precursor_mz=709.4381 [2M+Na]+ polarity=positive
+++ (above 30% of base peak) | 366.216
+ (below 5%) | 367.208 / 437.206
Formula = C20H29N3O2
Rdbe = 8
Instrument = Bruker timsTOF Pro 2
Collision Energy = 20/40/60 eV combined
Ccs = 258.6
